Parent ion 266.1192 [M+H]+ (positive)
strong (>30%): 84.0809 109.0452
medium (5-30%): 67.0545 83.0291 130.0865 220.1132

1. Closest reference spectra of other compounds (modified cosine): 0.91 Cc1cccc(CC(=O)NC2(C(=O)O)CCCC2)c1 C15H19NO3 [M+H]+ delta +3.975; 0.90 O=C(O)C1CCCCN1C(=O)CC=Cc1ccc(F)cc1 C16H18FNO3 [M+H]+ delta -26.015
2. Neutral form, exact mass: 265.1114
3. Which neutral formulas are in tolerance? C14H16FNO3 (+1.9 ppm), C12H18F3NS (+2.7 ppm), C9H17ClFN5O (+5.1 ppm), C9H19N3O4S (+8.7 ppm); 17 CHNOPSFCl formulas within 10 ppm
4. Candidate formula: C14H16FNO3
5. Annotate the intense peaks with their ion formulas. 130.0865 C6H12NO2+; 109.0452 C7H6F+; 84.0809 C5H10N+
6. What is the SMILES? O=C(Cc1cccc(F)c1)NC1(C(=O)O)CCCC1
7. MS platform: Bruker timsTOF Pro 2
8. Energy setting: 20/40/60 eV combined
9. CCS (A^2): 154.5
